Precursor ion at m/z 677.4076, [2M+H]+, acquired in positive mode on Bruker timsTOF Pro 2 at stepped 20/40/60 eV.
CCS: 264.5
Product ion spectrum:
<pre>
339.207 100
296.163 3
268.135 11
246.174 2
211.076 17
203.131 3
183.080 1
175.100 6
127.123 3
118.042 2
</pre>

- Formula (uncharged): C21H26N2O2
- Formula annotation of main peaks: 339.207 C21H27N2O2+; 268.135 C17H18NO2+; 211.076 C14H11O2+
- Write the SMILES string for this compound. CCN1CCCN(C(=O)c2ccc(COc3ccccc3)cc2)CC1
